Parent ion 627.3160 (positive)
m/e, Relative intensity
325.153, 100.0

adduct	[2M+Na]+
formula	C17H22N2O3
instrument	Bruker timsTOF Pro 2
collision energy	40 eV
ccs	254.4
